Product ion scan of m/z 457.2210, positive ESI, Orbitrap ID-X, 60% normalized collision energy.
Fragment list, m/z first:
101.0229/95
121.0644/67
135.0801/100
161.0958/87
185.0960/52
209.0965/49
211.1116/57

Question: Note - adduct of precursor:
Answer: [M+H-H2O]+
Question: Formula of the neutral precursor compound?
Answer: C26H34O8
Question: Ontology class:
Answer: Steroids and steroid derivatives / Pregnane steroids
Question: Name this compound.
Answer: Methylprednisolone hemisuccinate
Question: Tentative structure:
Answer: CC1CC2C(C(O)CC3(C)C2CCC3(O)C(=O)COC(=O)CCC(=O)O)C2(C)C=CC(=O)C=C12
